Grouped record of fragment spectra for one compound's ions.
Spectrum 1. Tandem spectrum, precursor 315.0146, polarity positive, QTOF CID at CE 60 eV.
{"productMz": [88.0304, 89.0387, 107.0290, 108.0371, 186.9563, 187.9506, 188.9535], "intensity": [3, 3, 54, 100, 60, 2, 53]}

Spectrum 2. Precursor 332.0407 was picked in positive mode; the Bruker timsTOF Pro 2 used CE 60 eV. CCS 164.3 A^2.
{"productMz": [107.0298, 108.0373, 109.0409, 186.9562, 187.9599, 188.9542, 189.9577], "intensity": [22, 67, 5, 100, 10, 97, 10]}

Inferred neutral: 331.0339 from 315.0146 as [M+H-NH3]+; 331.0334 from 332.0407 as [M+H]+
formula: C12H15BrFN3O2
fragments: from the [M+H-NH3]+ precursor, 186.9563 C7H5BrF+, 108.0371 C7H5F+, 107.0290 C7H4F+
smiles: CN(CCC(=O)NC(N)=O)Cc1cc(Br)ccc1F
